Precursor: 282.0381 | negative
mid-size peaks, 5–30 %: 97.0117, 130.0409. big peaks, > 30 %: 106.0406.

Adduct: [M-H]-
Candidate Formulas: C11H13N3O2S2 (+1.6 ppm), C6H8F3N7OS (-3.3 ppm), C9H15FNO4PS (+3.6 ppm), C8H12ClF2N5S (-5.7 ppm), C11H5F4N5 (-9.7 ppm); 45 CHNOPSFCl formulas within 10 ppm
Formula: C11H13N3O2S2
Fragments: 106.0406 C5H4N3-, 97.0117 C5H5S-
Groups: sulfonamide; thiophene; pyrimidine
Smiles: Cc1cc(C)nc(NS(=O)(=O)c2ccc(C)s2)n1
Instrument: Bruker timsTOF Pro 2
Collision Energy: 60 eV
Ccs: 163.6
